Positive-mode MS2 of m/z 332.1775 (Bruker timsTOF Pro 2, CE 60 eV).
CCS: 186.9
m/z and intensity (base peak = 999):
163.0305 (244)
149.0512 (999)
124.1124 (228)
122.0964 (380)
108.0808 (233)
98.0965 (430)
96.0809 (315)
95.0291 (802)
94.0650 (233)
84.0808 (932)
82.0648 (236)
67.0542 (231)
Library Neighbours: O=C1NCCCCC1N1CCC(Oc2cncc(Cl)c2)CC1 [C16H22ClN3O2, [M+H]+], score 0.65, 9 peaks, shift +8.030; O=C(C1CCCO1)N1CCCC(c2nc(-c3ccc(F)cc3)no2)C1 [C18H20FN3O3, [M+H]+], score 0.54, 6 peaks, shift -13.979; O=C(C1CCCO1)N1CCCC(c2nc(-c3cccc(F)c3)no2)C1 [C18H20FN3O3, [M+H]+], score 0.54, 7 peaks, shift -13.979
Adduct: [M+H]+
Neutral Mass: 331.1696
Candidate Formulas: C11H22FN9S (-0.2 ppm), C15H23F2N3O3 (-1.6 ppm), C18H22FN3O2 (+1.9 ppm); 37 CHNOPSFCl formulas within 10 ppm
Formula: C18H22FN3O2
Precursor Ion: C18H23FN3O2+
Smiles: Fc1cccc(-c2noc(C3CCCN(CC4CCCO4)C3)n2)c1
Name: 3-[3-(3-fluorophenyl)-1,2,4-oxadiazol-5-yl]-1-[(oxolan-2-yl)methyl]piperidine
